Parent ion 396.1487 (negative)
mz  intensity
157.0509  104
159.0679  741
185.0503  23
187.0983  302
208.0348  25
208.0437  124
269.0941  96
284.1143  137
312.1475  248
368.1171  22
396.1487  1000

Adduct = [M-H]-
Neutral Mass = 397.1572
Formula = C20H23N5O2S
Groups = amide, pyridine, thiophene
Smiles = CC(C)C(NC(=O)c1cccs1)C(=O)Nc1ccc2nnc(C3CCC3)n2c1
Instrument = Bruker timsTOF Pro 2
Collision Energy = 20/40/60 eV combined
Ccs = 223.2
